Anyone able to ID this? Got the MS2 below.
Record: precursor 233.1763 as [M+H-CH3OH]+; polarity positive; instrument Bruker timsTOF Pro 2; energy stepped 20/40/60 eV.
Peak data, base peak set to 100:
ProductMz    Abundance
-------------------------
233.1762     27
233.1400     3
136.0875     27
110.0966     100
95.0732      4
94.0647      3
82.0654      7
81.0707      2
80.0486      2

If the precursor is [M+H-CH3OH]+, then M = 233.1763 + 31.0189 = 264.1952 Da.
Exam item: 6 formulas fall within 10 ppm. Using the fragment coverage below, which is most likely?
C14H24N4O +0.9 ppm, 100%
C11H25FN4O2 -3.5 ppm, 78%
C12H29N2O2P -5.4 ppm, 96%
Formula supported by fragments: C14H24N4O, +0.9 ppm, RDBE 5.
Taking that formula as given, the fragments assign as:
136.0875 C7H10N3+, loss of C6H11N
110.0966 C7H12N+, loss of C6H9N3
95.0732 C6H9N+, loss of C7H12N3
82.0654 C5H8N+, loss of C8H13N3
Likely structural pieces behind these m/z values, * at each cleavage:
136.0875 *Cc1nnc2n1CCCC2
110.0966 *CN1CCCC(*)(C)C1
95.0732 *N1CCCC(*)(C)C1
Taken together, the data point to COC1(C)CCCN(Cc2nnc3n2CCCC3)C1 (C14H24N4O).
